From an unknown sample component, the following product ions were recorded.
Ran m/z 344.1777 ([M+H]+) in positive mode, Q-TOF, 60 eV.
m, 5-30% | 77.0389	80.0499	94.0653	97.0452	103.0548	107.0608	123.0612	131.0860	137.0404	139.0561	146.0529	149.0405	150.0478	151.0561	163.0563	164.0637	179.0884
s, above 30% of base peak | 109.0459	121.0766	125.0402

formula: C19H22FN3O2
smiles: CC1(C)CC(NC(=O)N(C)Cc2ccncc2)c2ccc(F)cc2O1
